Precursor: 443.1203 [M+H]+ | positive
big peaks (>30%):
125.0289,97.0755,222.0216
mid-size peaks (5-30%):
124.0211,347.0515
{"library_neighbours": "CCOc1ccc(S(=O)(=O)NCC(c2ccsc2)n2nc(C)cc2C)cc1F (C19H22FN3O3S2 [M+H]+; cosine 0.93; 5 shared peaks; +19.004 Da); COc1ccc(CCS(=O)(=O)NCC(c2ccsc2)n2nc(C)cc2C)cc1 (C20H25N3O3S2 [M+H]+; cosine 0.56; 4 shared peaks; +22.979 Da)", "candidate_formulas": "C21H22N4O3S2 (-0.7 ppm), C19H22ClF2N4O2P (-1.5 ppm), C23H20ClF5O (+1.7 ppm), C14H24F5N2O4PS (+3.5 ppm); 156 CHNOPSFCl formulas within 5 ppm", "formula": "C21H22N4O3S2", "fragments": "222.0216 C10H8NO3S+; 125.0289 C6H7NS+; 97.0755 C5H9N2+", "smiles": "Cc1cc(C)n(C(CNS(=O)(=O)c2ccc(-c3coc(C)n3)cc2)c2cccs2)n1", "instrument": "Orbitrap ID-X", "collision_energy": "30% (normalized)"}
